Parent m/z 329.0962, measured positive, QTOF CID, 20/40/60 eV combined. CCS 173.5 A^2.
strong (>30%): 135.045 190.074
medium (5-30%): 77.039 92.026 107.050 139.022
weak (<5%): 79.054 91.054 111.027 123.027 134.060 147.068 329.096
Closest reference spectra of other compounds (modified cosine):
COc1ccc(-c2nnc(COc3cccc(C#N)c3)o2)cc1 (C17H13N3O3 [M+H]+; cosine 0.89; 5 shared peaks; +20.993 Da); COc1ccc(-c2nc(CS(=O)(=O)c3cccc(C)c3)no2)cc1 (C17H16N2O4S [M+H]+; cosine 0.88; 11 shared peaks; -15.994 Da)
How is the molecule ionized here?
[M+H]+
Which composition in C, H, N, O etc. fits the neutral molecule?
C17H16N2O3S
Which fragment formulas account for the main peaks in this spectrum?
190.074 C10H10N2O2+; 139.022 C7H7OS+; 77.039 C6H5+
Predicted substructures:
methoxy; benzene ring
2D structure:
COc1ccc(-c2nc(CS(=O)c3cccc(C)c3)no2)cc1
